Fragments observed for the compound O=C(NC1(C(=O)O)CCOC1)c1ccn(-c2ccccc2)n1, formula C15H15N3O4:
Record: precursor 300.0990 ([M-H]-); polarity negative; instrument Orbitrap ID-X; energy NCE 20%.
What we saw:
abundant [above 30% of base peak]	143.0618 [C9H7N2-],226.0988 [C13H12N3O-],300.0992 [C15H14N3O4-]
less abundant [5-30%]	256.1093 [C14H14N3O2-]
low abundance [below 5%]	185.0724
